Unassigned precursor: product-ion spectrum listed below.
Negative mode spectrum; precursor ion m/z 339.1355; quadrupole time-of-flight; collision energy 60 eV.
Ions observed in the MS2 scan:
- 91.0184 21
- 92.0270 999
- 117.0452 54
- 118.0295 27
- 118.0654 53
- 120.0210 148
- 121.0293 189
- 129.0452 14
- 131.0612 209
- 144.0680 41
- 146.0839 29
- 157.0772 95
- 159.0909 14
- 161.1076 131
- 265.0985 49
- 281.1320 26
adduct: [M-H]-
precursor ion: C19H19N2O4-
formula: C19H20N2O4
rdbe: 11
groups: carboxylic acid, amide, aniline nitrogen, benzene ring
smiles: CN1CCCN(C(=O)c2ccc(OCC(=O)O)cc2)c2ccccc21
